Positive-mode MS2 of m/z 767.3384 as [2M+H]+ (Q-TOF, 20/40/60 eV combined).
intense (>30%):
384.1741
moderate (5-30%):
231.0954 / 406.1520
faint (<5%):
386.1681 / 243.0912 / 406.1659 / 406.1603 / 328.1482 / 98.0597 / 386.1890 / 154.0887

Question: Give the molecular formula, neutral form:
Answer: C21H25N3O2S
Question: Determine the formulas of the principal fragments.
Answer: 384.1741 C21H26N3O2S+, 231.0954 C13H15N2S+
Question: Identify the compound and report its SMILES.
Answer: CCC(=O)N1CCC(C(=O)Nc2nc(-c3ccc4c(c3)CCCC4)cs2)C1
